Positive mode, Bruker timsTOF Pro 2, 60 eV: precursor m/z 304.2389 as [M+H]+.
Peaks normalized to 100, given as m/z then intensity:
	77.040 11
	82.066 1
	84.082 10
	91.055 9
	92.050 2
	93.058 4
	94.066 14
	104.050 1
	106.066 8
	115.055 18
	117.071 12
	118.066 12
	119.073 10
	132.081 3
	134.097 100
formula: C18H29N3O
smiles: CC(C)NC1CCCN(C(=O)C(C)(C)Nc2ccccc2)C1
